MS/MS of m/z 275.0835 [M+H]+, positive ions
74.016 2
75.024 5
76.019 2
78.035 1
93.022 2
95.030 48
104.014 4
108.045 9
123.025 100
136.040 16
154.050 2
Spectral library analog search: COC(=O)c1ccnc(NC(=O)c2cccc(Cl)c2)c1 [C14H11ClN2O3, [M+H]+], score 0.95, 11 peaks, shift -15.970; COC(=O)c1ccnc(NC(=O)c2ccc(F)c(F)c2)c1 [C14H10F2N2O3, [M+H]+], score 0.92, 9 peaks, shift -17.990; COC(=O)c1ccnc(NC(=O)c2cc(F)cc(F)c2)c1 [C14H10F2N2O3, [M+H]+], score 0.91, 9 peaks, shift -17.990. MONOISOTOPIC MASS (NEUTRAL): 274.0754. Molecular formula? C14H11FN2O3. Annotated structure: COC(=O)c1ccnc(NC(=O)c2ccc(F)cc2)c1. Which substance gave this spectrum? methyl 2-(4-fluorobenzamido)pyridine-4-carboxylate. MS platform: Bruker timsTOF Pro 2. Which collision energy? 40 eV. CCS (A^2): 161.5.
